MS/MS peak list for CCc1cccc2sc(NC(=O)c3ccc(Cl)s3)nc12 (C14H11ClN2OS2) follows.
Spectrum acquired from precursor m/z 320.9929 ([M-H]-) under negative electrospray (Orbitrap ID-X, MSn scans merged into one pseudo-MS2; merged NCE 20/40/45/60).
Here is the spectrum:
#	Ion m/z	Relative intensity	Ion
1	49.0082	44
2	80.9801	581	C4HS-
3	116.9566	866	C4H2ClS-
4	177.0488	308	C9H9N2S-
5	320.9928	999	C14H10ClN2OS2-
